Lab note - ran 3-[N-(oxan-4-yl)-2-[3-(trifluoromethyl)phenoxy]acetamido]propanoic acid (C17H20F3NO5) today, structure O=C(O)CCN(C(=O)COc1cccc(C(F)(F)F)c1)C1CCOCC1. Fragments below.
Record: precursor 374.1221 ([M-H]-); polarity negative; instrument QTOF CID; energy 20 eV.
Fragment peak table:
above 30% of base peak:
161.021 [C7H4F3O-] 302.102
5-30%:
374.123 [C17H19F3NO5-]
below 5%:
172.098 [C8H14NO3-] 244.097 [C14H14NO3-]
CCS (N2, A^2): 187.1
